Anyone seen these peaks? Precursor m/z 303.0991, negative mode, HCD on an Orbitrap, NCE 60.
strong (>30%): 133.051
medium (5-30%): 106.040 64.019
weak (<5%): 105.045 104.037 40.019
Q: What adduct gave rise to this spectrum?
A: [M-H]-
Q: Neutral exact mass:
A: 304.1073
Q: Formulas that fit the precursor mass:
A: C13H18F2N2O2S (+2.2 ppm), C8H13F5N6O (-2.4 ppm), C16H12N6O (-2.9 ppm), C13H21O6P (-3.9 ppm); 26 CHNOPSFCl formulas within 5 ppm
Q: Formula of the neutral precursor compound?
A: C16H12N6O
Q: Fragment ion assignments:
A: 133.051 C6H5N4-
Q: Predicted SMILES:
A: n1nc2ccc(C(=O)Nc3cccc4ncccc34)nn2c1C
